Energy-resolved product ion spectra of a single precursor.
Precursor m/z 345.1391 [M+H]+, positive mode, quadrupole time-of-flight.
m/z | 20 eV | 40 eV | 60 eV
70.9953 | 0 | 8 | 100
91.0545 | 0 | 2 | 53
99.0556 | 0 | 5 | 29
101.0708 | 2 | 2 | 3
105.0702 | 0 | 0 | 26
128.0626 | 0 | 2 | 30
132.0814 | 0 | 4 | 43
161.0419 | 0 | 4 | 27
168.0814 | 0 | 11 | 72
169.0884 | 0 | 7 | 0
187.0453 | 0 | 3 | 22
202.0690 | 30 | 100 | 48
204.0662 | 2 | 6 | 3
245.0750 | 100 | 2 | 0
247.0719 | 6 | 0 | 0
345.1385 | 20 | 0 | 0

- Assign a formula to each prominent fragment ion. 245.0750 C13H13N2OS+, 202.0690 C12H12NS+, 187.0453 C11H9NS+, 105.0702 C8H9+, 99.0556 C4H7N2O+, 91.0545 C7H7+
- What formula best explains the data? C17H20N4O2S
- 2D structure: O=C1CN(C(=O)NCc2csc(CCc3ccccc3)n2)CCN1
